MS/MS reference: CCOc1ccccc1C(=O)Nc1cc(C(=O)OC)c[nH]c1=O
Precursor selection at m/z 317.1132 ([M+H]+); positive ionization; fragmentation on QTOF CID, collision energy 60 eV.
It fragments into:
TALL (over 30%): 93.0337 [C6H5O+] 121.0288 [C7H5O2+]
MEDIUM (5 to 30%): 65.0386 [C5H5+] 77.0385 [C6H5+] 91.0543 [C7H7+] 103.0542 [C8H7+] 131.0494 [C9H7O+]
SHORT (up to 5%): 84.0446 93.0700 [C7H9+] 97.0109 121.0652 [C8H9O+] 143.0062
